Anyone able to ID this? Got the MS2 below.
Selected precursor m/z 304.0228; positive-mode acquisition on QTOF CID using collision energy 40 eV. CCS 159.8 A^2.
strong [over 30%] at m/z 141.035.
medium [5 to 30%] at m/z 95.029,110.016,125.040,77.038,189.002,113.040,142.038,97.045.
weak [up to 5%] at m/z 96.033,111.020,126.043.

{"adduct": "[M+H]+", "precursor_ion": "C10H11FN3O3S2+", "formula": "C10H10FN3O3S2", "rdbe": "7", "groups": "methoxy, sulfonamide, benzene ring, aryl fluoride", "smiles": "COc1ccc(S(=O)(=O)Nc2nnc(C)s2)c(F)c1"}
